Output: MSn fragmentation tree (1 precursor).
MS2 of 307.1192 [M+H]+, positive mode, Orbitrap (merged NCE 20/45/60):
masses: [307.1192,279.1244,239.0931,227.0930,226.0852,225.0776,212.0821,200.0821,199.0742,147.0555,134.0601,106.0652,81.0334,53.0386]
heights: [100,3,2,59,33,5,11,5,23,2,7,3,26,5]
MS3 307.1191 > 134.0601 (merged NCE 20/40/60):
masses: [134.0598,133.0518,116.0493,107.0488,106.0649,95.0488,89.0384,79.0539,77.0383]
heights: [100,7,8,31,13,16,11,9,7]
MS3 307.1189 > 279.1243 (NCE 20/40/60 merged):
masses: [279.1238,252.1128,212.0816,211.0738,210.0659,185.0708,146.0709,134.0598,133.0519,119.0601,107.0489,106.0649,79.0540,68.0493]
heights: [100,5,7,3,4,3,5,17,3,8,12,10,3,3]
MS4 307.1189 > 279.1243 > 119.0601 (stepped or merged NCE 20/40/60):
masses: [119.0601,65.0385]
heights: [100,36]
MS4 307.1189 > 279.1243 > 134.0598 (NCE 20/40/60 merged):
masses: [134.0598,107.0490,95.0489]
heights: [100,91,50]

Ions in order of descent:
C17H15N4O2+ -(CO)-> C16H15N4O+
Question: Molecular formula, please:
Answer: C17H14N4O2
Question: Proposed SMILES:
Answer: c1cc2ncc(-c3ccc(O)cc3)n2nc1NCc1ccco1
Question: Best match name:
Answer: IRAK inhibitor 2
